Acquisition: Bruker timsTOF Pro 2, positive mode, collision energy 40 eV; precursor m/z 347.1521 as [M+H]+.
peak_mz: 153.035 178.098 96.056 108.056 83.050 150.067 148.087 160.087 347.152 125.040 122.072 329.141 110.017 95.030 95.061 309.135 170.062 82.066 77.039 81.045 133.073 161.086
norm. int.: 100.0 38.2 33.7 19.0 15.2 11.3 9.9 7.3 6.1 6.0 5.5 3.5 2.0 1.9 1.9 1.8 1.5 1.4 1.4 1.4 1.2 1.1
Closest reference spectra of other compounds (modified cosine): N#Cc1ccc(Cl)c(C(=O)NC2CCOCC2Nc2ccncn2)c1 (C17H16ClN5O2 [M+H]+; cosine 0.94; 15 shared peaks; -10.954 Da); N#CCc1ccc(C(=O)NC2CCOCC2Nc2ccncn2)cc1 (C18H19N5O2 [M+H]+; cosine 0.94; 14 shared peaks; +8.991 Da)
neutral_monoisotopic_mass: 346.1441
Suggest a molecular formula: C17H19FN4O3
Major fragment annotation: 178.098 C9H12N3O+; 160.087 C9H10N3+; 153.035 C8H6FO2+; 150.067 C7H8N3O+; 148.087 C8H10N3+; 108.056 C5H6N3+; 96.056 C4H6N3+; 83.050 C5H7O+
Any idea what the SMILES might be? COc1cccc(C(=O)NC2CCOCC2Nc2ccncn2)c1F
